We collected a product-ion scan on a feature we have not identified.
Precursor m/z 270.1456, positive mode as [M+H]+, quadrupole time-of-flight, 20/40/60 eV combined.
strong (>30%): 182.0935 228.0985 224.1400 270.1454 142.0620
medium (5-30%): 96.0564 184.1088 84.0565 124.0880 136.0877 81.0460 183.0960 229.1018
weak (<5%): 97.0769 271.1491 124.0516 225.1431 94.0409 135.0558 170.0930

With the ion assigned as [M+H]+, the free molecule has mass 270.1456 - 1.0073 = 269.1383.
The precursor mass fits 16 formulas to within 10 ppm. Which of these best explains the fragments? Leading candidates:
C9H20FN3O5 -1.4 ppm, 29%
C12H19N3O4 +2.9 ppm, 80%
C10H21F2N3OS +3.7 ppm, 52%
C7H20ClN7O2 +6.0 ppm, 63%
The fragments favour C12H19N3O4 (+2.9 ppm; RDBE 5).
Given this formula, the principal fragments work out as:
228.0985 C9H14N3O4+, loss of propene (C3H6)
224.1400 C11H18N3O2+, loss of formic acid (or H2O + CO) (CH2O2)
184.1088 C8H14N3O2+, loss of C4H6O2
182.0935 C8H12N3O2+, loss of C4H8O2
142.0620 C5H8N3O2+, loss of C7H12O2
136.0877 C7H10N3+, loss of C5H10O4
124.0880 C6H10N3+, loss of C6H10O4
96.0564 C4H6N3+, loss of C8H14O4
84.0565 C3H6N3+, loss of C9H14O4
Structural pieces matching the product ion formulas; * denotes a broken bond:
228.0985 *OCC(=O)Nc1cnn(C(C)(C)C(=O)O)c1
224.1400 *C(C)(C)n1cc(NC(=O)COC(C)C)cn1
184.1088 *n1cc(NC(=O)COC(C)C)cn1
182.0935 *n1cc(NC(=O)COC(C)C)cn1
This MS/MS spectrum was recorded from CC(C)OCC(=O)Nc1cnn(C(C)(C)C(=O)O)c1, which has the formula C12H19N3O4.
